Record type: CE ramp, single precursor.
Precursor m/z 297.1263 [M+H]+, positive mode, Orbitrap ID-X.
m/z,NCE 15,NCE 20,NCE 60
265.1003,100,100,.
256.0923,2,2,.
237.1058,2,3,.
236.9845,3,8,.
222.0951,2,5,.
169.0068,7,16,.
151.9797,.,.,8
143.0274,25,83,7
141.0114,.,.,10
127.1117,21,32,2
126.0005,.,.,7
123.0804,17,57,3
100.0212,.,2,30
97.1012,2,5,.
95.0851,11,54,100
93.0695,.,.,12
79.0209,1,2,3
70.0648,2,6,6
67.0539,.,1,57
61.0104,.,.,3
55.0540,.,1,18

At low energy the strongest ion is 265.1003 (C13H17N2O2S+), but at high energy 95.0851 (C7H11+) outgrows it.
Question: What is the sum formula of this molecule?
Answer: C14H20N2O3S
Question: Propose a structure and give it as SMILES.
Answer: c1sc(C(N)=O)cc1NC(=O)C1(OC)CCCCCC1
